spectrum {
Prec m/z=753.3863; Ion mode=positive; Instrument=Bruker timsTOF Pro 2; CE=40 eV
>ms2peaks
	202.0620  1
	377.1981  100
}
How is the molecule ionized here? [2M+H]+
Neutral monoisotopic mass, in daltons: 376.1899
MolecularFormula: C22H24N4O2
Composition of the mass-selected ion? C44H49N8O4+
Annotate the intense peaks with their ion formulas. 377.1981 C22H25N4O2+
Known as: 5-[3-(2,4-dimethylphenyl)pyrrolidine-1-carbonyl]-1-(1-methyl-1H-pyrazol-4-yl)-1,2-dihydropyridin-2-one
Predicted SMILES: Cc1ccc(C2CCN(C(=O)c3ccc(=O)n(-c4cnn(C)c4)c3)C2)c(C)c1
